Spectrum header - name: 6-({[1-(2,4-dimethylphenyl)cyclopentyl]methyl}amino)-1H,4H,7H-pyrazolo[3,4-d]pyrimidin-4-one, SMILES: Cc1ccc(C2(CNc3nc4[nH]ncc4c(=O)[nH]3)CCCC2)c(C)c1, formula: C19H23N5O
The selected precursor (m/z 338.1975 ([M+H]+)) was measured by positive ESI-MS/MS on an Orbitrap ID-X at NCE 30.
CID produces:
major (> 30 %): 119.0854 [C9H11+], 152.0567 [C5H6N5O+] | moderate (5–30 %): 81.0698 [C6H9+], 338.1977 [C19H24N5O+] | minor (≤ 5 %): 135.0301 [C5H3N4O+], 232.1197 [C11H14N5O+]
